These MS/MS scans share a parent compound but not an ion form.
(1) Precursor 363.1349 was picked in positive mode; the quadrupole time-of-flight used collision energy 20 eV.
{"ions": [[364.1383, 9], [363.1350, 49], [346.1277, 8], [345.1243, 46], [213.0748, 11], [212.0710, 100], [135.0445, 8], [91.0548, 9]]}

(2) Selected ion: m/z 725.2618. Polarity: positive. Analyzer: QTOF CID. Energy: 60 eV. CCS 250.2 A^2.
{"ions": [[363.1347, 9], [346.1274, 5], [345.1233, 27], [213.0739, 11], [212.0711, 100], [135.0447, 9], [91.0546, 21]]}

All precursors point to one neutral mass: 362.1276 from 363.1349 as [M+H]+, 362.1273 from 725.2618 as [2M+H]+.
1. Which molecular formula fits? C21H18N2O4
2. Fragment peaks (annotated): from the [M+H]+ precursor, 345.1243 C21H17N2O3+, 212.0710 C13H10NO2+, 135.0445 C8H7O2+, 91.0548 C7H7+
3. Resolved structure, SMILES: O=C(O)c1cccc(CNC(=O)c2cccn(Cc3ccccc3)c2=O)c1
